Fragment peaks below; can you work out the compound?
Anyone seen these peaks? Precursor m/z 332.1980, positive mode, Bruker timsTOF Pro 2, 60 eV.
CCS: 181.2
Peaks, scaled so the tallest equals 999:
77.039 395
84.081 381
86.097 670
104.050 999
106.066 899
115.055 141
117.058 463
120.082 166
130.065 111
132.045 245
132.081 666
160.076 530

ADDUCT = [M+H]+
NEUTRAL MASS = 331.1896
PRECURSOR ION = C18H26N3O3+
FRAGMENTS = 160.076 C10H10NO+; 132.081 C9H10N+; 117.058 C8H7N+; 106.066 C7H8N+; 104.050 C7H6N+; 86.097 C5H12N+; 84.081 C5H10N+; 77.039 C6H5+
FORMULA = C18H25N3O3
SMILES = CCN(CC(=O)N1CCOCC1)C1CCN(c2ccccc2)C1=O
